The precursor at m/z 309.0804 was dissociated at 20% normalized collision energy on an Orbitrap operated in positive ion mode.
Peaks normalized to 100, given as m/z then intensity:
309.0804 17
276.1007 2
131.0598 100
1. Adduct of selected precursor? [M+H]+
2. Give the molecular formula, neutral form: C16H12N4OS
3. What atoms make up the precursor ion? C16H13N4OS+
4. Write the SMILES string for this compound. O=c1nc(SCc2nc3ccccc3[nH]2)[nH]c2ccccc12
